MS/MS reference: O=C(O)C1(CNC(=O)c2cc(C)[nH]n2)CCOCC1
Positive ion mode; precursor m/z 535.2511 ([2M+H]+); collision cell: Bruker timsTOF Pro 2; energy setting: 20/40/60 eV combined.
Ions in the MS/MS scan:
97.065[0.12] = C6H9O+
109.040[0.27] = C5H5N2O+
126.066[0.08] = C5H8N3O+
138.067[0.09] = C6H8N3O+
192.114[0.11] = C10H14N3O+
204.114[0.03] = C11H14N3O+
222.124[0.34] = C11H16N3O2+
250.119[0.72] = C12H16N3O3+
268.129[1.00] = C12H18N3O4+
